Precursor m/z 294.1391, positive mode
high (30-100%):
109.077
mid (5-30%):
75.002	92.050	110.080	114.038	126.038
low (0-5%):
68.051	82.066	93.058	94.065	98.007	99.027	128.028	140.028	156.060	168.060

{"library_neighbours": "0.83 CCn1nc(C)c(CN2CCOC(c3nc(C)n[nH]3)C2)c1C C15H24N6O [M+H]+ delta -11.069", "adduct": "[M+H]+", "candidate_formulas": "C10H20FN5O2S (-1.2 ppm), C13H19N5OS (+2.7 ppm), C11H21FN3O3P (+4.7 ppm), C17H21ClFN (-9.7 ppm); 22 CHNOPSFCl formulas within 10 ppm", "formula": "C13H19N5OS", "smiles": "Cc1nc(CNc2nc(C3CCOCC3)ns2)[nH]c1C", "name": "N-[(4,5-dimethyl-1H-imidazol-2-yl)methyl]-3-(oxan-4-yl)-1,2,4-thiadiazol-5-amine", "instrument": "Bruker timsTOF Pro 2", "collision_energy": "60 eV", "ccs": "167.8"}
